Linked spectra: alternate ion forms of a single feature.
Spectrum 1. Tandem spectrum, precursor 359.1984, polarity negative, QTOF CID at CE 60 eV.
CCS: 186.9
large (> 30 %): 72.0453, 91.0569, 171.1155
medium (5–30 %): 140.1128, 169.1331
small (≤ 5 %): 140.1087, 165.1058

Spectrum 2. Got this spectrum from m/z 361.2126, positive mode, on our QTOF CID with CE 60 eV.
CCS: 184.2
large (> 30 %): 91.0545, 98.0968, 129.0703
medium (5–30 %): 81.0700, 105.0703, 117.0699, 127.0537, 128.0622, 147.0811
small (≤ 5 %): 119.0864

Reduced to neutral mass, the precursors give 360.2057 from 359.1984 as [M-H]-, 360.2053 from 361.2126 as [M+H]+.
Q: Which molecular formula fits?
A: C20H28N2O4
Q: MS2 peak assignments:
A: from the [M-H]- precursor, 171.1155 C8H15N2O2-, 140.1087 C8H14NO-, 91.0569 C7H7-, 72.0453 C3H6NO-
Q: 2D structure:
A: CC(=O)N(CC(=O)O)C1CCCN(C(=O)CCCc2ccccc2)CC1
